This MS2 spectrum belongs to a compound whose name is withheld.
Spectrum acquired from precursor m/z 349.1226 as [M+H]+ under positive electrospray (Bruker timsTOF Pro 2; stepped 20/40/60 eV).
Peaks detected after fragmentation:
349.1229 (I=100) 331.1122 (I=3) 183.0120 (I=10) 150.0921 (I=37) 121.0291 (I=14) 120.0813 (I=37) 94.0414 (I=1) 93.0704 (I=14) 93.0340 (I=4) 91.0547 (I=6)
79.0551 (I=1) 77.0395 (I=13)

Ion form [M+H]+; neutral M computed as 349.1226 - 1.0073 = 348.1153.
95 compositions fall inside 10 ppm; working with C17H20N2O4S (+2.7 ppm; RDBE 9).
Product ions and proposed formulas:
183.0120 C8H7O3S+, loss of C9H14N2O
150.0921 C9H12NO+, loss of C8H9NO3S
120.0813 C8H10N+, loss of C9H11NO4S
91.0547 C7H7+, loss of C10H14N2O4S
77.0395 C6H5+, loss of C11H16N2O4S; phenyl
Parts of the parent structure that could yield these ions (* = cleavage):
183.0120 *C(=O)c1ccc(S(C)(=O)=O)cc1
150.0921 *Cc1ncc(C)c(OC)c1C
120.0813 *Cc1ncc(C)c(*)c1C
77.0395 *c1ccc(*)cc1
Hit: 4-methanesulfonyl-N-[(4-methoxy-3,5-dimethylpyridin-2-yl)methyl]benzamide, C17H20N2O4S, COc1c(C)cnc(CNC(=O)c2ccc(S(C)(=O)=O)cc2)c1C
